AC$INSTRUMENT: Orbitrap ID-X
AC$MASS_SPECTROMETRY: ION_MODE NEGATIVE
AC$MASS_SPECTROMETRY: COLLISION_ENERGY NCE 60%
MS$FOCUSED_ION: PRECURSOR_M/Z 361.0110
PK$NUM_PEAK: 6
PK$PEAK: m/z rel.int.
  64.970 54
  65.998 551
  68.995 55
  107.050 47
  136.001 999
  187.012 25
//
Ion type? [M-H]-. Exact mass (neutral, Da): 362.0184. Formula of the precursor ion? C13H8F3N2O5S-. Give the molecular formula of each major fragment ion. 68.995 CF3-; 65.998 C3NO-; 64.970 HO2S-. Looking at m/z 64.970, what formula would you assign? HO2S-. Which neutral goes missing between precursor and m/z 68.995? C12H8N2O5S. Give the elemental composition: C13H9F3N2O5S. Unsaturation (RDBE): 9. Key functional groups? sulfonamide, furan, trifluoromethyl. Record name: N-[(FURAN-2-YL)METHYL]-5-[5-(TRIFLUOROMETHYL)-1,2-OXAZOL-3-YL]FURAN-2-SULFONAMIDE. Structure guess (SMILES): O=S(=O)(NCc1ccco1)c1ccc(-c2cc(C(F)(F)F)on2)o1.
